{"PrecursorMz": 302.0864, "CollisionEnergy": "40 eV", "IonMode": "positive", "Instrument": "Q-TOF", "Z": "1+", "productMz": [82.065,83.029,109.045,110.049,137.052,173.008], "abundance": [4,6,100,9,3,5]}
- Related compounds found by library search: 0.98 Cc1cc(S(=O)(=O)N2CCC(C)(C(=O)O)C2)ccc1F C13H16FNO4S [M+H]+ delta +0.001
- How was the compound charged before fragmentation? [M+H]+
- Monoisotopic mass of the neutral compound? 301.0784
- Provide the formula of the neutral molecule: C13H16FNO4S
- Give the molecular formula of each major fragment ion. 173.008 C7H6FO2S+; 137.052 C4H11NO2S+; 109.045 C7H6F+; 82.065 C5H8N+
- Structure, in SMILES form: Cc1cc(F)cc(S(=O)(=O)N2CC(C)C(C(=O)O)C2)c1
